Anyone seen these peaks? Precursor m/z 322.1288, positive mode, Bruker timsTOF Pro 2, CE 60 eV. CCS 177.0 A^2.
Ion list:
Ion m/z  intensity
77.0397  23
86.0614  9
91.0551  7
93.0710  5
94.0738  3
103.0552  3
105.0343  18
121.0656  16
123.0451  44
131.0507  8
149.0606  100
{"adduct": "[M+H]+", "neutral_mass": "321.1212", "fragments": "149.0606 C9H9O2+, 123.0451 C7H7O2+, 77.0397 C6H5+", "formula": "C16H19NO6", "rdbe": "8", "smiles": "O=C(O)CC1CN(C(=O)Cc2ccc3c(c2)OCCO3)CCO1"}
